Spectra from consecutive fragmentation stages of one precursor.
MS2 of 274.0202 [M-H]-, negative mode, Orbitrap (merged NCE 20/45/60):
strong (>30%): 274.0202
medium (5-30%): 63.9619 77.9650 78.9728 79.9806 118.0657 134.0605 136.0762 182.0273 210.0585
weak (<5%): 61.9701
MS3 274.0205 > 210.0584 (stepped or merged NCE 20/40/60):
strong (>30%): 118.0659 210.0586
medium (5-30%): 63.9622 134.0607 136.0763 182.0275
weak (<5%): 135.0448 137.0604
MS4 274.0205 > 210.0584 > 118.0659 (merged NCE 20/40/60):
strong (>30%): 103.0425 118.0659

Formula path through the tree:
C10H12NO4S2- -(O2S)-> C10H12NO2S-
FORMULA: C10H13NO4S2
SMILES: Cc1cc2c(cc1S(N)(=O)=O)S(=O)(=O)CCC2
NAME: meticrane
